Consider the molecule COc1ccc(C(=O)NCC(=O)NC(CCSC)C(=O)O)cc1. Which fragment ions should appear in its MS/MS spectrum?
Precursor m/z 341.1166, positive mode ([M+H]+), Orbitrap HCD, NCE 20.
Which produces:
mz: 104.0524 113.0705 133.0313 135.0436 150.0579 161.0739 164.0703 192.0650
height: 50 40 33 1000 237 37 42 898
assignment: [C4H10NS+] [C5H9N2O+] [C5H9O2S+] [C8H7O2+] [C5H12NO2S+] [C6H13N2OS+] [C9H10NO2+] [C10H10NO3+]
